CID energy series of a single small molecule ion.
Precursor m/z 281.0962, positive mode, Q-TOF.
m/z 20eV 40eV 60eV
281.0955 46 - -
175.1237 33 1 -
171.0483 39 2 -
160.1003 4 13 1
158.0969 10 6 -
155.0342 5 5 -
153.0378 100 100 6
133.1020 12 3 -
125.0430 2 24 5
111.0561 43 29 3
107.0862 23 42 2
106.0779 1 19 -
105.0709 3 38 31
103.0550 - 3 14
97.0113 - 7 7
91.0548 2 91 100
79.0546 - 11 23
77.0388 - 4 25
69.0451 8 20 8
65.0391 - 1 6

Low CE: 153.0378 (C8H9OS+) most intense. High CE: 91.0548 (C7H7+) most intense.
Question: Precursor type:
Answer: [M+H]+
Question: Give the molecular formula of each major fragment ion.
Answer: 171.0483 C8H11O2S+; 153.0378 C8H9OS+; 125.0430 C7H9S+; 111.0561 C5H7N2O+; 107.0862 C8H11+; 106.0779 C8H10+; 105.0709 C8H9+; 103.0550 C8H7+
Question: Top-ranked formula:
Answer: C13H16N2O3S
Question: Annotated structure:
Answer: Cc1nc(C(C)S(=O)(=O)c2ccc(C)c(C)c2)no1
Question: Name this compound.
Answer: 3-[1-(3,4-dimethylbenzenesulfonyl)ethyl]-5-methyl-1,2,4-oxadiazole
